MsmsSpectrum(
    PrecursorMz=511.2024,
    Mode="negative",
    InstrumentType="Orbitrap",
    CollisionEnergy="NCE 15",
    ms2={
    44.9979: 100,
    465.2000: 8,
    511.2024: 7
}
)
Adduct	[M+HCOO]-
Formula	C25H30N4O3S
Smiles	Cc1nn(-c2ccccc2)c(C)c1S(=O)(=O)N1CCC(C(=O)NCCc2ccccc2)CC1
